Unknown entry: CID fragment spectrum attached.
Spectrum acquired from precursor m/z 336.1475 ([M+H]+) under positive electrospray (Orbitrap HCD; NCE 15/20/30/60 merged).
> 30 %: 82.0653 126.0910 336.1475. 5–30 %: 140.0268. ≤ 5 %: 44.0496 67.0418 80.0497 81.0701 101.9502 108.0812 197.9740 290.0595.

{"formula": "C17H22ClN3O2", "groups": "amide; lactam; secondary amine; benzene ring; pyrrolidine; aryl chloride", "smiles": "O=C(CCC1CCNC1)NC1CCN(c2cccc(Cl)c2)C1=O"}
